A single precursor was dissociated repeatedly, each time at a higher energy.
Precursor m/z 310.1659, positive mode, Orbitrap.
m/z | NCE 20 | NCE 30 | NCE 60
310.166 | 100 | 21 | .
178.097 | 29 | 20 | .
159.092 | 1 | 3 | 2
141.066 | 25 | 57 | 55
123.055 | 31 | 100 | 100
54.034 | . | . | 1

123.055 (C6H7N2O+) becomes the base peak at high energy, while 310.166 (C17H20N5O+) holds that role at low energy.
Question: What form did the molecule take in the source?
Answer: [M+H]+
Question: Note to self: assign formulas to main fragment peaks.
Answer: 178.097 C9H12N3O+; 123.055 C6H7N2O+
Question: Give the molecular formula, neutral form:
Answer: C17H19N5O
Question: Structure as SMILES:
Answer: Cc1cc(C(=O)N2CC(n3c(C)nc4ccccc43)C2)nn1C
